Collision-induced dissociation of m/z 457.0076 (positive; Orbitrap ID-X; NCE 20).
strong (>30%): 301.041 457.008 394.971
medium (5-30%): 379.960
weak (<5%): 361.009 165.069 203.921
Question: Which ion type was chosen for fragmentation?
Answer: [M+H]+
Question: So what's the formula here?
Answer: C17H15BrClFN4O3
Question: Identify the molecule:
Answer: Selumetinib
Question: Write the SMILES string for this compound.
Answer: Cn1cnc2c(F)c(Nc3ccc(Br)cc3Cl)c(C(=O)NOCCO)cc21
